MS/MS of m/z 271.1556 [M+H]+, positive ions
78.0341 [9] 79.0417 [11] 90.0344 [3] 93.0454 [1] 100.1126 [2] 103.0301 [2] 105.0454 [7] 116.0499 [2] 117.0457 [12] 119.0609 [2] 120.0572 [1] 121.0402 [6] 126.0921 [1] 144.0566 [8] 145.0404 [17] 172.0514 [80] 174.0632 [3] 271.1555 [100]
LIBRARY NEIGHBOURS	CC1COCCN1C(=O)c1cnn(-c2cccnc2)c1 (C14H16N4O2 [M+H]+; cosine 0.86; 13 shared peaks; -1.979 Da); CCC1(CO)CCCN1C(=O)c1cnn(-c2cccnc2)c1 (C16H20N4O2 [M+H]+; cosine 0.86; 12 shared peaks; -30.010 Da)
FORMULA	C15H18N4O
PRECURSOR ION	C15H19N4O+
FRAGMENTS	172.0514 C9H6N3O+, 145.0404 C8H5N2O+, 79.0417 C5H5N+
GROUPS	amide, pyridine, piperidine, pyrazole
SMILES	n1cc(C(=O)N2CCC(C)CC2)cn1-c1cccnc1
INSTRUMENT	Bruker timsTOF Pro 2
COLLISION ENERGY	stepped 20/40/60 eV
CCS	175.3
